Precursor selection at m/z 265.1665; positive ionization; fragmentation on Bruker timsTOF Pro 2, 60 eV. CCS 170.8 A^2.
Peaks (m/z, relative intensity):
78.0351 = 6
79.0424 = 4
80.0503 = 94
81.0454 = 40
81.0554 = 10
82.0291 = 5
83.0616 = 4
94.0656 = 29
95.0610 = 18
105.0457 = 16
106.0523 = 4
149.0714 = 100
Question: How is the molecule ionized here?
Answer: [M+H]+
Question: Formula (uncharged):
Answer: C13H20N4O2
Question: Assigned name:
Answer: 5-cyclopropyl-1-methyl-N-[(morpholin-2-yl)methyl]-1H-pyrazole-3-carboxamide
Question: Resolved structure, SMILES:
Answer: Cn1nc(C(=O)NCC2CNCCO2)cc1C1CC1
